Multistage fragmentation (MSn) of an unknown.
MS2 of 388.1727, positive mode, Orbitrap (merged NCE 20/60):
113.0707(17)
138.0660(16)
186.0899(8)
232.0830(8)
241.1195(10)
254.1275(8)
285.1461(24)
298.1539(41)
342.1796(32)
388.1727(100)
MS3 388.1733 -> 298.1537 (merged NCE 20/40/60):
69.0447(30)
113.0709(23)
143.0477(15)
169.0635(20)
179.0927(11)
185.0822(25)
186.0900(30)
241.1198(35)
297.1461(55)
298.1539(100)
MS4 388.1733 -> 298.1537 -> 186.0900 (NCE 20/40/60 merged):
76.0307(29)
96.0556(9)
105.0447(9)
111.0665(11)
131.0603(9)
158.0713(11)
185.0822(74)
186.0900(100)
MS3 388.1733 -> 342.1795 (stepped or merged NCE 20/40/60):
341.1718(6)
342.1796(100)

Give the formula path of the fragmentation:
C17H22N7O4+ -(NO2)-> C17H22N6O2+
{"adduct": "[M+H]+", "formula": "C17H21N7O4", "smiles": "C1CN(c2nc(Nc3ccc([N+](=O)[O-])cc3)nc(N3CCOCC3)n2)CCO1"}
